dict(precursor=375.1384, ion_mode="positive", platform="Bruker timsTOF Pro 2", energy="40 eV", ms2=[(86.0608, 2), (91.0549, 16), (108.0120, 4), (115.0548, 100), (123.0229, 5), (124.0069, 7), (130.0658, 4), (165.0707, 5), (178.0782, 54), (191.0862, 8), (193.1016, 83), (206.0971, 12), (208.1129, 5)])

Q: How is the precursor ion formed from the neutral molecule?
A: [M+H]+
Q: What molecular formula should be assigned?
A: C19H22N2O4S
Q: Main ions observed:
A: 208.1129 C15H14N+, 206.0971 C15H12N+, 193.1016 C15H13+, 191.0862 C15H11+, 178.0782 C14H10+, 124.0069 C2H6NO3S+, 115.0548 C9H7+, 91.0549 C7H7+
Q: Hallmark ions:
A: 91.0549 = benzyl/tropylium
Q: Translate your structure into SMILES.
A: CN(CCC(=O)O)S(=O)(=O)N1Cc2ccccc2CC1c1ccccc1
